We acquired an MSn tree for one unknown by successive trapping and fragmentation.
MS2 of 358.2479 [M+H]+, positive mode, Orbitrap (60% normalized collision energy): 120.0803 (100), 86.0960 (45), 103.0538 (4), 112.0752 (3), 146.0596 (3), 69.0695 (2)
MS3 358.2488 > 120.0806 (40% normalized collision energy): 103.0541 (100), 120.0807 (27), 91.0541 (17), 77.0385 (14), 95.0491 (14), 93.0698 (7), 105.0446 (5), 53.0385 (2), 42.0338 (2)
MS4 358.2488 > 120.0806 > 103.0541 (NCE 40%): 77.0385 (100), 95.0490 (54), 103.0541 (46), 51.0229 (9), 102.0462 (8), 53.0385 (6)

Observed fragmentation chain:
C21H32N3O2+ -(C13H22N2O2)-> C8H10N+ -(H3N)-> C8H7+
Formula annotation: C21H31N3O2
In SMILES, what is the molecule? O=C(NC1CCCCC1)NC(Cc1ccccc1)C(=O)N1CCCCC1
